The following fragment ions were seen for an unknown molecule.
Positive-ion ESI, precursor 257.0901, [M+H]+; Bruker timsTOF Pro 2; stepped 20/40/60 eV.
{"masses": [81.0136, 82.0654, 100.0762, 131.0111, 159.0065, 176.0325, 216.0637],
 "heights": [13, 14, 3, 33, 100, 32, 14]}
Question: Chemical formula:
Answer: C12H11F3N2O
Question: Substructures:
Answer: amide, nitrile, benzene ring, aryl fluoride
Question: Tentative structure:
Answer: CCC(CC#N)NC(=O)c1cc(F)c(F)cc1F
